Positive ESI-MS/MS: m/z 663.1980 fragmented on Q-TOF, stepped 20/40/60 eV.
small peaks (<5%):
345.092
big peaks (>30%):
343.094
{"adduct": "[2M+Na]+", "formula": "C15H17ClN4O2"}
